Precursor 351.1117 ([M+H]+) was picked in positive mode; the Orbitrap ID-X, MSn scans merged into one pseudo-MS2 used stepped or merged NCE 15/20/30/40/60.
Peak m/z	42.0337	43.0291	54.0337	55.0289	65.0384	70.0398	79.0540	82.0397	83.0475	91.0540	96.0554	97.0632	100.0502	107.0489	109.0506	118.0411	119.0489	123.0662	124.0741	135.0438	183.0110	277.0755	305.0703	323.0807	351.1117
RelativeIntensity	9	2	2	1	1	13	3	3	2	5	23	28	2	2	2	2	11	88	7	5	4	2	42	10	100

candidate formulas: C15H18N4O4S (-1.3 ppm), C14H26Cl2F2OS (-1.5 ppm), C10H18F4N4O3S (+2.4 ppm), C16H19N2O5P (+3.6 ppm), C10H22O13 (-4.6 ppm); 54 CHNOPSFCl formulas within 5 ppm
formula: C15H18N4O4S
precursor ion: C15H19N4O4S+
smiles: c1(S(=O)(=O)N2CCn3cnnc3C2)ccc(C)c(C(=O)OCC)c1
